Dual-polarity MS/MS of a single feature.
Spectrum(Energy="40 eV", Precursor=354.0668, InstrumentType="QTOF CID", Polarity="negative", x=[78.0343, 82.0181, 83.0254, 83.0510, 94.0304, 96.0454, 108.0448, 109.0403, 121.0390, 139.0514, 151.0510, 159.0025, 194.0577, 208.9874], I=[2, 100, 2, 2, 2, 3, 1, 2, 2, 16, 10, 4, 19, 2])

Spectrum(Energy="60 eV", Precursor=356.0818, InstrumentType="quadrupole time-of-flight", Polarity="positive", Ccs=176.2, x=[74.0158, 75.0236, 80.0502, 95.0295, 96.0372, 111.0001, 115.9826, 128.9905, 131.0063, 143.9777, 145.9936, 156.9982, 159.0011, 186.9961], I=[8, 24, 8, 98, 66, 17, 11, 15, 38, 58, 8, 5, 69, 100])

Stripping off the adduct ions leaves 355.0741 from 354.0668 as [M-H]-, 355.0745 from 356.0818 as [M+H]+.
Candidate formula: C15H15ClFN3O4. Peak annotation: from the [M-H]- precursor, 159.0025 C7H5ClFO-; 151.0510 C7H7N2O2-; 139.0514 C6H7N2O2-; 96.0454 C5H6NO-. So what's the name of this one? 3-chloro-2-fluoro-5-methoxy-N-[(3S,4S)-4-(1H-pyrazol-4-yloxy)oxolan-3-yl]benzamide. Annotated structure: Clc1cc(OC)cc(C(=O)NC2COCC2Oc2cn[nH]c2)c1F.
